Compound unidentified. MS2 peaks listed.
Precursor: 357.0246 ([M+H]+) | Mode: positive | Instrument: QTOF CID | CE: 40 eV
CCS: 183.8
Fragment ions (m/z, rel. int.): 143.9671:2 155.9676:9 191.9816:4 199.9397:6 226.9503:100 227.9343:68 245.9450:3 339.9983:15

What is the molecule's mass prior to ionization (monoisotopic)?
356.0168
PRECURSOR_FORMULA:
C13H14ClN4O2S2+
Interpreted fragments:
339.9983 C13H11ClN3O2S2+, 227.9343 C8H3ClNOS2+, 226.9503 C8H4ClN2S2+, 199.9397 C7H3ClNS2+, 191.9816 C8H4N2S2+
Note: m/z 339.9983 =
C13H11ClN3O2S2+
What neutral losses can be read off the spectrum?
H3N (ammonia) to 339.9983
Determine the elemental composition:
C13H13ClN4O2S2
Unsaturation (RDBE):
9
Which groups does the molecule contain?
amide, urea, pyrrolidine, thiophene, thiazole, aryl chloride
What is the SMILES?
NC(=O)N1CCC(NC(=O)c2csc(-c3ccc(Cl)s3)n2)C1
